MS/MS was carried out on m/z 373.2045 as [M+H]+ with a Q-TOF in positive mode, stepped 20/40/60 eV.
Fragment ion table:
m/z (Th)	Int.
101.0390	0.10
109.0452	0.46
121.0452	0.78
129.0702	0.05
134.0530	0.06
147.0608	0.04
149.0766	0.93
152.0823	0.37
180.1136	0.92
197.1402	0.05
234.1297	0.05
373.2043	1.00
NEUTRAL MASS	372.1962
CANDIDATE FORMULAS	C13H25FN10S (+1.0 ppm), C16H33FO6S (-2.6 ppm), C20H25FN4O2 (+2.9 ppm), C20H28N4OS (-3.1 ppm), C12H29FN6O4S (+4.6 ppm); 63 CHNOPSFCl formulas within 10 ppm
FORMULA	C20H25FN4O2
FRAGMENTS	180.1136 C9H14N3O+, 152.0823 C7H10N3O+, 149.0766 C10H10F+, 134.0530 C9H7F+, 129.0702 C10H9+, 121.0452 C8H6F+, 109.0452 C7H6F+, 101.0390 C8H5+
RDBE	10
SMILES	O=C(NCCCn1nc2n(c1=O)CCCC2)C1(c2ccc(F)cc2)CCC1
